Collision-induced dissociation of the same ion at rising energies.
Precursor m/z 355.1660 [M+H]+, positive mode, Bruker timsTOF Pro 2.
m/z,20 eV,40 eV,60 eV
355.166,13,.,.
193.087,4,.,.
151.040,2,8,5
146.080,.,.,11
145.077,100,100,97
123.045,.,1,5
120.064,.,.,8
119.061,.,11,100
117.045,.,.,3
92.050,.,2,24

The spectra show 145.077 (C9H9N2+) as the strongest signal at low energy, with 119.061 (C7H7N2+) taking its place at high energy.
FRAGMENTS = 145.077 C9H9N2+; 119.061 C7H7N2+
FORMULA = C20H22N2O4
NAME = {6-methylimidazo[1,2-a]pyridin-2-yl}methyl 3-methoxy-4-(propan-2-yloxy)benzoate
SMILES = COc1cc(C(=O)OCc2cn3cc(C)ccc3n2)ccc1OC(C)C
